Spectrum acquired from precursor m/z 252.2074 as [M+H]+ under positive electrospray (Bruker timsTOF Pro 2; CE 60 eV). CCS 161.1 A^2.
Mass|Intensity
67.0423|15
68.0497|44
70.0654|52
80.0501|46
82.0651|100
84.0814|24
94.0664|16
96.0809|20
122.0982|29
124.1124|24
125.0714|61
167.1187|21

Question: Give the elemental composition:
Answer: C14H25N3O
Question: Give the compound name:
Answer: 1-cyclopentyl-3-[(1-cyclopropylpyrrolidin-3-yl)methyl]urea
Question: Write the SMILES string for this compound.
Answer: O=C(NCC1CCN(C2CC2)C1)NC1CCCC1
